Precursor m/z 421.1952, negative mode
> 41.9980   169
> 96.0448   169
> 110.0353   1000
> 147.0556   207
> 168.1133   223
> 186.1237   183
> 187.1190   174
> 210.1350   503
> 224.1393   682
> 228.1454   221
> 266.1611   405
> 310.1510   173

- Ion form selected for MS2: [M-H]-
- Possible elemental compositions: C17H26N8O5 (-0.3 ppm), C16H34Cl2F2N4O2 (-0.5 ppm), C11H32Cl2N10O3 (-2.6 ppm); 61 CHNOPSFCl formulas within 5 ppm
- Anyone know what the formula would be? C17H26N8O5
- Where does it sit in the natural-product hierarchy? Carbohydrates; Nucleosides
- Exam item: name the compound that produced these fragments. Blasticidin S
- Any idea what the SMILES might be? CN(CCC(N)CC(=O)NC1C=CC(n2ccc(N)nc2=O)OC1C(=O)O)C(=N)N
- source_family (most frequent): Streptomycetaceae
- Instrument: Orbitrap ID-X
- Which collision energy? 30% (normalized)
